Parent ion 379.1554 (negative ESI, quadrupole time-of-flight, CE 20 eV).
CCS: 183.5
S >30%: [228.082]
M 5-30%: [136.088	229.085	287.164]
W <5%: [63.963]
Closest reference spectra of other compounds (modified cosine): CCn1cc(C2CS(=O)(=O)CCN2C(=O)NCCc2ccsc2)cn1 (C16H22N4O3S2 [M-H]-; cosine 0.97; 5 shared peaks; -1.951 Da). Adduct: [M-H]-. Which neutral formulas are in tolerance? C16H24N6O3S (-1.0 ppm), C13H23ClF2N8O (-6.5 ppm), C21H23F3O3 (+7.2 ppm); 97 CHNOPSFCl formulas within 10 ppm. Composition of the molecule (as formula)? C16H24N6O3S. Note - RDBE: 8. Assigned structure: n1cccn1CCCNC(=O)N1CCS(=O)(=O)CC1c1cnn(CC)c1. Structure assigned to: 3-(1-ethyl-1H-pyrazol-4-yl)-1,1-dioxo-N-[3-(1H-pyrazol-1-yl)propyl]-1lambda6-thiomorpholine-4-carboxamide.
